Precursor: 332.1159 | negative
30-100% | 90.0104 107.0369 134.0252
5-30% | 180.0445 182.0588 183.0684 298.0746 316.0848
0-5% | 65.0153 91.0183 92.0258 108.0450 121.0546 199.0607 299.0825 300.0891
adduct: [M-H]-
neutral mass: 333.1226
formula: C18H15N5O2
fragments: 134.0252 C7H4NO2-; 107.0369 C4H3N4-; 90.0104 C4N3-
smiles: COc1ccccc1NC(=O)c1cccc(-n2ncc(C#N)c2N)c1
instrument: Bruker timsTOF Pro 2
collision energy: 40 eV
ccs: 178.5
